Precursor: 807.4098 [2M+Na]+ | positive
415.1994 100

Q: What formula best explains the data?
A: C24H28N2O3
Q: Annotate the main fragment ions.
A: 415.1994 C24H28N2NaO3+
Q: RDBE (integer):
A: 12
Q: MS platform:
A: Bruker timsTOF Pro 2
Q: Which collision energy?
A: 40 eV
Q: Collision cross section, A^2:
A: 279.7
